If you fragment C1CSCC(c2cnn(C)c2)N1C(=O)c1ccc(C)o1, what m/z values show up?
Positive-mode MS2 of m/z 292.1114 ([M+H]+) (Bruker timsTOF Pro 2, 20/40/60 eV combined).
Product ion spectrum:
| m/z | Int. | Annotation |
| --- | --- | --- |
| 292.1119 | 1000 | C14H18N3O2S+ |
| 109.0294 | 822 | C6H5O2+ |
| 139.0333 | 300 | C6H7N2S+ |
| 184.0433 | 230 | C8H10NO2S+ |
| 106.0540 | 106 | C6H6N2+ |
| 152.0714 | 92 | C8H10NO2+ |
| 95.0612 | 75 | C5H7N2+ |
| 210.0621 | 66 |  |
